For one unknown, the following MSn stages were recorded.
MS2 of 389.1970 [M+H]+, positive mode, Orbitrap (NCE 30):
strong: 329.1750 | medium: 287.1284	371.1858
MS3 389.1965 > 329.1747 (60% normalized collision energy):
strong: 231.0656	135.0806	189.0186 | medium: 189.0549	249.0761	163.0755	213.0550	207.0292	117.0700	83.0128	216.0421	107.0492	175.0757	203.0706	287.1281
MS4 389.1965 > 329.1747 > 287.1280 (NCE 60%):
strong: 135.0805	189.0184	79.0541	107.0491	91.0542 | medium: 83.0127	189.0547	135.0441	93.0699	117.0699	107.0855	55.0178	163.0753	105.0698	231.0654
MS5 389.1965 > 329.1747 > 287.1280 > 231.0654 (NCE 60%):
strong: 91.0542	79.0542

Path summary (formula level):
C22H29O6+ -(C2H4O2)-> C20H25O4+ -(C3H6)-> C17H19O4+ -(C4H8)-> C13H11O4+
formula	C22H28O6
class	Organoheterocyclic compounds > Benzopyrans > 1-benzopyrans
smiles	CCCC(CC(=O)O)c1c(O)c2c(c3c1OC(C)(C)C=C3)OC(C)C(C)C2=O
name	Calolongic acid
main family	Calophyllaceae
